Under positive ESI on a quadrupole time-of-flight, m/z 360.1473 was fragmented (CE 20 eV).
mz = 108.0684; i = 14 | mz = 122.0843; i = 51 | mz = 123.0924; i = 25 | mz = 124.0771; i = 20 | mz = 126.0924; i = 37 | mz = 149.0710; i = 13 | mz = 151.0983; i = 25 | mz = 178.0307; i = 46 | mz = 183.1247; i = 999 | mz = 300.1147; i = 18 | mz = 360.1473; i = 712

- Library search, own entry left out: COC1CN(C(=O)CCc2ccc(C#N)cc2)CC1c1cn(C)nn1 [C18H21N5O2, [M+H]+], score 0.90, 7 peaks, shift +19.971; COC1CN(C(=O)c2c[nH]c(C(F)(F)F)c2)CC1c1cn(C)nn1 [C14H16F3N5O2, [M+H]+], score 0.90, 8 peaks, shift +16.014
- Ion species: [M+H]+
- Elemental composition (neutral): C17H18FN5O3
- Anyone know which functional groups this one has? amide, methoxy, benzene ring, pyrrolidine, aryl fluoride
- Putative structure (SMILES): COC1CN(C(=O)Cc2noc3ccc(F)cc23)CC1c1cn(C)nn1
